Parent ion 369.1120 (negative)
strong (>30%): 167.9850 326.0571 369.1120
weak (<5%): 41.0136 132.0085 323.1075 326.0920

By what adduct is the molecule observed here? [M-H]-
Which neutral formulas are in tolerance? C11H20ClF5N4O2 (-0.6 ppm), C19H19ClN4O2 (-1.0 ppm), C12H24ClFN6S2 (+4.4 ppm); 57 CHNOPSFCl formulas within 5 ppm
Chemical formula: C19H19ClN4O2
What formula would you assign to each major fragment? 326.0571 C16H11ClN4O2-, 167.9850 C7H3ClNO2-, 132.0085 C7H2NO2-
Molecular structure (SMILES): CCCOc1ccc(NC(=O)c2cncc(-c3cnn(C)c3)c2)cc1Cl
Record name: N-(3-chloro-4-propoxyphenyl)-5-(1-methyl-1H-pyrazol-4-yl)pyridine-3-carboxamide
Which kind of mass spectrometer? Orbitrap ID-X
CE: merged NCE 20/30/60
